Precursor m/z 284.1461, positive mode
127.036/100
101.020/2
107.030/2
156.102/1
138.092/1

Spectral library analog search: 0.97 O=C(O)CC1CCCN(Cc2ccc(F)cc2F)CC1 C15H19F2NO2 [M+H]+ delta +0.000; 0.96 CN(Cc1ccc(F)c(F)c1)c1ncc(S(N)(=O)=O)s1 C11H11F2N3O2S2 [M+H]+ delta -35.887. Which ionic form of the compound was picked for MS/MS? [M+H]+. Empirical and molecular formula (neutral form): C15H19F2NO2. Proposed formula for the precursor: C15H20F2NO2+. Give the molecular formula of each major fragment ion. 127.036 C7H5F2+. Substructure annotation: carboxylic acid, tertiary amine, benzene ring, piperidine, aryl fluoride. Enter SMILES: O=C(O)CCC1CCN(Cc2ccc(F)cc2F)CC1. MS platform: Bruker timsTOF Pro 2. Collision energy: 40 eV. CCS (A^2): 165.7.
